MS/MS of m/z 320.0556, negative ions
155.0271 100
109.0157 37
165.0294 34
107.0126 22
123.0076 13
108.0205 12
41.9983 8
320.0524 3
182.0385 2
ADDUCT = [M-H]-
NEUTRAL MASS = 321.0629
FORMULA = C13H12ClN5O3
FRAGMENTS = 165.0294 C5H3N5O2-; 155.0271 C8H8ClO-; 109.0157 C3HN4O-
SMILES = Cc1cc(OCc2nc(-c3nonc3N)no2)cc(C)c1Cl
INSTRUMENT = Orbitrap ID-X
COLLISION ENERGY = 20% (normalized)
